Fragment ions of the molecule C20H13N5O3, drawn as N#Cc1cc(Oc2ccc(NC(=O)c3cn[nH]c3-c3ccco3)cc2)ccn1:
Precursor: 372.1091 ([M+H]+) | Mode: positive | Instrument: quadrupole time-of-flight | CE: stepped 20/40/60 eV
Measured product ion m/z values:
Product m/z;Relative
78.0338;5
93.0575;3
94.0288;2
104.0372;2
105.0448;5
106.0290;6
121.0399;4
133.0401;10
134.0241;12
161.0351;100
167.0700;3
168.0715;3
210.0658;2
212.0816;3
223.0738;2
238.0615;4
372.1093;81
CCS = 201.4
